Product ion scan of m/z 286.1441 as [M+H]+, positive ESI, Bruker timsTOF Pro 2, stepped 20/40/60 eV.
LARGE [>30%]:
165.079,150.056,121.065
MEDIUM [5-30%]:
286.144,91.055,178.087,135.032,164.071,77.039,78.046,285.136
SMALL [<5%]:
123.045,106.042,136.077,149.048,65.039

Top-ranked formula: C17H19NO3. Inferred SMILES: COc1cccc(CN2CCOc3ccc(OC)cc32)c1.
